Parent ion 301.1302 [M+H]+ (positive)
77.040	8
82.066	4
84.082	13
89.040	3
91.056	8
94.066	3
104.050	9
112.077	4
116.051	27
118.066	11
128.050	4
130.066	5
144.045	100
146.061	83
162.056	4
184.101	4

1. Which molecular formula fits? C15H16N4O3
2. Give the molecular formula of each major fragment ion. 84.082 C5H10N+, 82.066 C5H8N+, 77.040 C6H5+
3. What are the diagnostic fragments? 77.040 = phenyl
4. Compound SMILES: CC1(C(=O)O)CCN(C(=O)c2cn(-c3ccccc3)nn2)C1
5. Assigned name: 3-methyl-1-(1-phenyl-1H-1,2,3-triazole-4-carbonyl)pyrrolidine-3-carboxylic acid
6. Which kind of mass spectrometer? Bruker timsTOF Pro 2
7. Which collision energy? 40 eV
8. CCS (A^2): 246.7
